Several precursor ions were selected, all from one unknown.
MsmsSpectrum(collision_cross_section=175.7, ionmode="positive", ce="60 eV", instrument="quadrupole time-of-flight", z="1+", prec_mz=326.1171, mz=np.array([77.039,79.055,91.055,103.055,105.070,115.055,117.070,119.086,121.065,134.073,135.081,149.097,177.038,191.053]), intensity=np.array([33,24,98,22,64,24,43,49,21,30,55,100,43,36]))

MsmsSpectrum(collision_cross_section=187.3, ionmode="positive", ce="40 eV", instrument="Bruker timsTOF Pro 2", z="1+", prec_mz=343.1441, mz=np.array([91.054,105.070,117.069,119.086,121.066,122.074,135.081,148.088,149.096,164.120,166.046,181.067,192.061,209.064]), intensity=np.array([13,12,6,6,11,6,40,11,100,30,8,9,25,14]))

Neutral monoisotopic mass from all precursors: 325.1098 from 326.1171 as [M+H]+; 325.1103 from 343.1441 as [M+NH4]+.
1. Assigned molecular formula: C14H19N3O4S
2. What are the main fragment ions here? from the [M+NH4]+ precursor, 209.064 C11H13O2S+, 149.096 C10H13O+, 121.066 C8H9O+, 105.070 C8H9+, 91.054 C7H7+
3. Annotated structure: COc1cc(C(C)C)c(S(=O)(=O)Nc2nonc2C)cc1C
4. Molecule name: 4-methoxy-5-methyl-N-(4-methyl-1,2,5-oxadiazol-3-yl)-2-(propan-2-yl)benzene-1-sulfonamide
